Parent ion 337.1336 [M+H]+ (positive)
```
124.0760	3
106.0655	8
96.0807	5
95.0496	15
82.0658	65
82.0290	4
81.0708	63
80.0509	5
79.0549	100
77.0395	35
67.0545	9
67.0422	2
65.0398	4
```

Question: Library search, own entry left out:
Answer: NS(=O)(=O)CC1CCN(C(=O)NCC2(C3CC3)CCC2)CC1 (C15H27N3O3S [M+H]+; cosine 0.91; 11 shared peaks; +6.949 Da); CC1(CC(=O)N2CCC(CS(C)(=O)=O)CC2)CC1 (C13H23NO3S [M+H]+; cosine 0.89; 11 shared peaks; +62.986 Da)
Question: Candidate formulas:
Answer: C15H20N4O3S (+2.1 ppm), C16H21N2O4P (+7.2 ppm), C9H20ClF3N6O2 (-7.5 ppm); 65 CHNOPSFCl formulas within 10 ppm
Question: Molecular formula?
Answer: C15H20N4O3S
Question: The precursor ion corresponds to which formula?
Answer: C15H21N4O3S+
Question: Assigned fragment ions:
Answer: 82.0658 C5H8N+, 81.0708 C6H9+, 79.0549 C6H7+
Question: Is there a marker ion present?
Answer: 77.0395 = phenyl
Question: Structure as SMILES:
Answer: Cc1ccc(-c2noc(N3CCC(CS(N)(=O)=O)CC3)n2)cc1
Question: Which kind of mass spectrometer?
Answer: Bruker timsTOF Pro 2
Question: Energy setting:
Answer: 60 eV
Question: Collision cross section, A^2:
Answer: 257.4
